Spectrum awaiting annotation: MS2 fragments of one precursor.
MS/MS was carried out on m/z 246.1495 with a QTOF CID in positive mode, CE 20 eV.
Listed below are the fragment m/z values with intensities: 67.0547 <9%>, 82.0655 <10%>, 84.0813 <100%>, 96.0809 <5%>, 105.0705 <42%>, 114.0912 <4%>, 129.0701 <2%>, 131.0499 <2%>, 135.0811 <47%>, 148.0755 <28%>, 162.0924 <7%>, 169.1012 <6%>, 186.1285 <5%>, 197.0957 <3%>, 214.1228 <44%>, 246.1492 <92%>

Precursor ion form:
[M+H-CH3OH]+
Give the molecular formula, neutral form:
C16H23NO3
Proposed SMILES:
COCc1cccc(CC(=O)NC2CCC2COC)c1
Exam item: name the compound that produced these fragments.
N-[(1R,2S)-2-(methoxymethyl)cyclobutyl]-2-[3-(methoxymethyl)phenyl]acetamide
